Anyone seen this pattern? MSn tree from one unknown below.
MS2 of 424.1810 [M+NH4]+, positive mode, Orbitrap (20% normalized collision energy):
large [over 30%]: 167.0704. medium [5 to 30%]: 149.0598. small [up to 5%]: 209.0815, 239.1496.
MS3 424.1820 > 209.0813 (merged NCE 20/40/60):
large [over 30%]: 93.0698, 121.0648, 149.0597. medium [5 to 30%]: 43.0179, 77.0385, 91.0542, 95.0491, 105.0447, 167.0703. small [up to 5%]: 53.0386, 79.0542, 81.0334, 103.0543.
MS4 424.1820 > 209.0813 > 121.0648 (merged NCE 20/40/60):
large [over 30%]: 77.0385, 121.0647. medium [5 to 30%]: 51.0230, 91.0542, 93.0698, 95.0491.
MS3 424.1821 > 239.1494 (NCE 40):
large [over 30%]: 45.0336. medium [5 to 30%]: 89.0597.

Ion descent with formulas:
C17H30NO11+ -(C6H17NO7)-> C11H13O4+ -(C3H4O3)-> C8H9O+
Q: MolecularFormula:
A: C17H26O11
Q: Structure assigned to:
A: 8-O-Acetylharpagide
Q: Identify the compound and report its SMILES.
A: CC(=O)OC1(C)CC(O)C2(O)C=COC(OC3OC(CO)C(O)C(O)C3O)C12
Q: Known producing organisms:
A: Ajuga decumbens, Ajuga reptans and others
